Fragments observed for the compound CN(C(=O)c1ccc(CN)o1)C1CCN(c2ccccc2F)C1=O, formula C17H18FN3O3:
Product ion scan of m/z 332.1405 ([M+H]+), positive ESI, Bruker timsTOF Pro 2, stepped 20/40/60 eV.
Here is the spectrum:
80.0497:46 81.0341:93 122.0398:47 124.0571:30 133.0532:38 151.0751:33 161.0597:31 175.0897:37 176.0519:559 176.0829:28 178.0672:37 190.0648:29 199.1235:28 202.0693:55 205.0760:52 206.0823:33 271.1256:74 287.1174:145 315.1143:999
